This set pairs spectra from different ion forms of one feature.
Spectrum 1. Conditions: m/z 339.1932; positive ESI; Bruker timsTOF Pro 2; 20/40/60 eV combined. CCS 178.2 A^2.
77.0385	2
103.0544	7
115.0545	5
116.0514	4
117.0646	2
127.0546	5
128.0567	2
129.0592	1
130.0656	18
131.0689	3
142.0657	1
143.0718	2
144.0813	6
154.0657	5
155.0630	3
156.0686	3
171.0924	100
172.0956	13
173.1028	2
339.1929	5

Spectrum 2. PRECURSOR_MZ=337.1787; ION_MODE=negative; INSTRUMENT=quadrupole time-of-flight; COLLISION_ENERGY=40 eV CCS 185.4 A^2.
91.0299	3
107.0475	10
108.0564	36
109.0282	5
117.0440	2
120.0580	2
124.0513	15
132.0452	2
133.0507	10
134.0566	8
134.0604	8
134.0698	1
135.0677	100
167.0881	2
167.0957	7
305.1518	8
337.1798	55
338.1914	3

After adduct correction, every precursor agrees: 338.1859 from 339.1932 as [M+H]+; 338.1860 from 337.1787 as [M-H]-.
formula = C18H22N6O
fragments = from the [M+H]+ precursor, 171.0924 C11H11N2+; 156.0686 C10H8N2+; 154.0657 C11H8N+
smiles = COC1CN(Cc2cn(C)nc2-c2ccccc2)CC1c1c[nH]nn1
